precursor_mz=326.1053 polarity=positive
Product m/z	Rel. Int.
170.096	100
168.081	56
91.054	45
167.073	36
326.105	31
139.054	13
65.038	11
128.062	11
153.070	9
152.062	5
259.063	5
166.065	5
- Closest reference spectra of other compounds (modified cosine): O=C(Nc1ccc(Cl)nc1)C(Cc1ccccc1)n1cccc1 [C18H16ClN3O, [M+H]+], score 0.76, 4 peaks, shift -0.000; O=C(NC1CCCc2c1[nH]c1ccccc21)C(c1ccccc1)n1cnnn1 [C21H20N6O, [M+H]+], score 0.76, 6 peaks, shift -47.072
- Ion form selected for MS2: [M+H]+
- What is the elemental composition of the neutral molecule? C18H16ClN3O
- Assign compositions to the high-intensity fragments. 170.096 C12H12N+, 168.081 C12H10N+, 153.070 C12H9+, 91.054 C7H7+, 65.038 C5H5+
- Anyone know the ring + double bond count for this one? 12
- Report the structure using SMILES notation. O=C(Nc1ccc(Cl)cn1)C(Cc1ccccc1)n1cccc1
- Which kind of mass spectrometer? Orbitrap ID-X, MSn scans merged into one pseudo-MS2
- Which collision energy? NCE 20/30/40/60 merged
